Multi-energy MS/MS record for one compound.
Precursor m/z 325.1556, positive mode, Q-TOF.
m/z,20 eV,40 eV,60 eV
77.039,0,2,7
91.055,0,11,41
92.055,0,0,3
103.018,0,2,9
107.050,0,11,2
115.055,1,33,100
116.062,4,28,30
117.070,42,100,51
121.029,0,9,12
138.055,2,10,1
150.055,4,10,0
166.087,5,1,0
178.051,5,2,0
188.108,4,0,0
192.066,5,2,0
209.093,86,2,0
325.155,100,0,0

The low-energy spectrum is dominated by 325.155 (C19H21N2O3+), the high-energy spectrum by 115.055 (C9H7+).
Adduct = [M+H]+
Fragments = 209.093 C10H13N2O3+; 150.055 C8H8NO2+; 121.029 C7H5O2+; 117.070 C9H9+; 115.055 C9H7+; 107.050 C7H7O+; 91.055 C7H7+
Formula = C19H20N2O3
Smiles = C(Oc1ccc(C(N)=O)cc1)C(=O)N(C)C1Cc2ccccc2C1
Name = 4-{[(2,3-dihydro-1H-inden-2-yl)(methyl)carbamoyl]methoxy}benzamide
